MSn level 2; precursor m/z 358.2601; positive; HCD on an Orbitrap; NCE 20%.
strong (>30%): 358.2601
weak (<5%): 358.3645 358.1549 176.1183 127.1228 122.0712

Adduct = [M+H]+
Neutral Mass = 357.2529
Formula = C20H31N5O
Name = 2-(4-{[4-(4-ethylpiperazin-1-yl)but-2-yn-1-yl]oxy}piperidin-1-yl)-6-methylpyrazine
Smiles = CCN1CCN(CC#CCOC2CCN(c3cncc(C)n3)CC2)CC1
